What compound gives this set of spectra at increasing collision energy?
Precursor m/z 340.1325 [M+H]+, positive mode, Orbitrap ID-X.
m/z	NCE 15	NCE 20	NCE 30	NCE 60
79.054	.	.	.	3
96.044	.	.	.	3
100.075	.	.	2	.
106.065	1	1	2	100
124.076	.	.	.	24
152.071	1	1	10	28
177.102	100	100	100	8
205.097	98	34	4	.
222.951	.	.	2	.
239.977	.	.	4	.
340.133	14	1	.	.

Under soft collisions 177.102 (C10H13N2O+) leads; under hard collisions 106.065 (C7H8N+) leads.
Q: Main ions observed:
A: 205.097 C11H13N2O2+; 177.102 C10H13N2O+; 152.071 C8H10NO2+; 124.076 C7H10NO+; 106.065 C7H8N+
Q: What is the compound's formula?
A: C15H21N3O4S
Q: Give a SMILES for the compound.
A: C(=O)(NC(C)C(=O)N1CCS(=O)(=O)CC1)c1ncccc1CC
